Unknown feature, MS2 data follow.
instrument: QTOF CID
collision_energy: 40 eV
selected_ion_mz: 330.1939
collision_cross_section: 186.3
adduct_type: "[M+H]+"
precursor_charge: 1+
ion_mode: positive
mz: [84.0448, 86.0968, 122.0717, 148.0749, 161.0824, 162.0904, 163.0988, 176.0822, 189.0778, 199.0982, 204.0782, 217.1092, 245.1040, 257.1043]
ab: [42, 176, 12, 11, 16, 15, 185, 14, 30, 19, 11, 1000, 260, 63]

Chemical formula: C17H23N5O2. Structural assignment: Cc1nn(C)c2ncc(NC(=O)C3CC(=O)N(CC(C)C)C3)cc12.
